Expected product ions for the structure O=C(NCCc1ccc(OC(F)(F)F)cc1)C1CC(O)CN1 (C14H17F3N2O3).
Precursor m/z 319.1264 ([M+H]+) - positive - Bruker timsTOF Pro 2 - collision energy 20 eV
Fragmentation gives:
**>30%** 86.0604 [C4H8NO+] / 319.1271 [C14H18F3N2O3+]
**5-30%** 68.0501 [C4H6N+] / 142.0443 / 170.0396 / 206.0798 [C9H11F3NO+]
**<5%** 189.0528 [C9H8F3O+] / 301.1171 [C14H16F3N2O2+]
CCS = 164.7
